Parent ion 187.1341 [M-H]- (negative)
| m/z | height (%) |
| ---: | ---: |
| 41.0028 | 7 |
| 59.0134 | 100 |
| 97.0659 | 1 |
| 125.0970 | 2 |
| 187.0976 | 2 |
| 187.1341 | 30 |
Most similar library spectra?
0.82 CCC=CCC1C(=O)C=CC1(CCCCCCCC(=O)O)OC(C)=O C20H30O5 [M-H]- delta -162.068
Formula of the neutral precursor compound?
C10H20O3
Main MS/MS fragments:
59.0134 C2H3O2-; 41.0028 C2HO-
What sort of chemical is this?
Organic acids and derivatives / Hydroxy acids and derivatives
Can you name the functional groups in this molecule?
carboxylic acid, alcohol
Structural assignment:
CCCCCCCC(O)CC(=O)O
What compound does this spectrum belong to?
3-hydroxydecanoic acid
Instrument:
Orbitrap ID-X, MSn scans merged into one pseudo-MS2
CE:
NCE 20/30/40/60 merged
